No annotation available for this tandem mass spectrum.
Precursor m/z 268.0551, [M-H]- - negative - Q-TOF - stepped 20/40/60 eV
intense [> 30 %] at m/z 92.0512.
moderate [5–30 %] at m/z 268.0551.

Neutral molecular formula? C14H11N3OS
Structure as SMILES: O=C(Cc1ccncc1)Nc1ccc2sncc2c1
